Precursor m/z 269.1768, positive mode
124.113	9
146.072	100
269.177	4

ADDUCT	[M+H]+
FORMULA	C16H20N4
PRECURSOR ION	C16H21N4+
SMILES	c1ccc(-n2cnnc2CNCC2CC3CC3C2)cc1
NAME	({bicyclo[3.1.0]hexan-3-yl}methyl)[(4-phenyl-4H-1,2,4-triazol-3-yl)methyl]amine
INSTRUMENT	Bruker timsTOF Pro 2
COLLISION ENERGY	20 eV
CCS	169.4
